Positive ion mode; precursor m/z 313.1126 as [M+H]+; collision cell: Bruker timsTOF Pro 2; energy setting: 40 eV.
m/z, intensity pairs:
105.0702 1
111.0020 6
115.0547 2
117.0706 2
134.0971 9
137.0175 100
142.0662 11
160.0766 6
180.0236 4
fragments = 142.0662 C10H8N+, 137.0175 C6H5N2S+, 134.0971 C9H12N+
formula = C16H16N4OS
rdbe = 11
smiles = O=C(NCc1cn2ccsc2n1)N1CCc2ccccc2C1
